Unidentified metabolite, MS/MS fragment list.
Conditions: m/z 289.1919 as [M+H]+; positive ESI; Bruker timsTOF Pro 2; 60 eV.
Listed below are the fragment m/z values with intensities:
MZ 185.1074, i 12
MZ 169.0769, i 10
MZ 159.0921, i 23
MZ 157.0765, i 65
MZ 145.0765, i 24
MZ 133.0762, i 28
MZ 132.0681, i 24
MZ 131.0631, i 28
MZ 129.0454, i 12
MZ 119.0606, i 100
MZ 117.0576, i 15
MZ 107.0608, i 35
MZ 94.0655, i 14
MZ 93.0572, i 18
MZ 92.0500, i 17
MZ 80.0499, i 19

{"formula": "C17H24N2O2", "smiles": "CC1CN(c2ccccc2NC(=O)C2CCC2)CC(C)O1", "name": "N-[2-(2,6-dimethylmorpholin-4-yl)phenyl]cyclobutanecarboxamide"}
